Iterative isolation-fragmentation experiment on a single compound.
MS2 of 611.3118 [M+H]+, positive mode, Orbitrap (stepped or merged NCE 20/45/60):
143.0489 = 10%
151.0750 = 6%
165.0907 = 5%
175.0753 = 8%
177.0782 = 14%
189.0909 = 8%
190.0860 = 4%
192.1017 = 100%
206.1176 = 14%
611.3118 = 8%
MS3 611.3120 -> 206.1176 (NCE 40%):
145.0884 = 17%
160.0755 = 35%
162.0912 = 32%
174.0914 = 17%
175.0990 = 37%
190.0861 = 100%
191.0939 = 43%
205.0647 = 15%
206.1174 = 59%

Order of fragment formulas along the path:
C37H43N2O6+ -(C25H27NO4)-> C12H16NO2+
{"formula": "C37H42N2O6", "name": "Daurisoline", "smiles": "c1(O)cc2c(cc1OC)CCN(C)C2Cc1ccc(O)c(Oc2ccc(CC3c4cc(OC)c(OC)cc4CCN3C)cc2)c1", "reported_from": "Menispermum dauricum, Huberantha nitidissima"}
